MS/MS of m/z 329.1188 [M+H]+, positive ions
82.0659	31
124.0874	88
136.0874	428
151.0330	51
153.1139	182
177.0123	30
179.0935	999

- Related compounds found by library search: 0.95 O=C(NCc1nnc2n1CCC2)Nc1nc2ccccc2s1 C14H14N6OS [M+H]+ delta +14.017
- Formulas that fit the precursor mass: C10H19F2N4O4P (+1.0 ppm), C15H16N6OS (+2.7 ppm), C14H18ClFN4O2 (+3.9 ppm); 67 CHNOPSFCl formulas within 10 ppm
- What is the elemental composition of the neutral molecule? C15H16N6OS
- Groups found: urea; benzene ring; thiazole
- Structure, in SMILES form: O=C(NCc1nnc2n1CCCC2)Nc1nc2ccccc2s1
- Instrument: Bruker timsTOF Pro 2
- Which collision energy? stepped 20/40/60 eV
- Collision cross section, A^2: 181.7
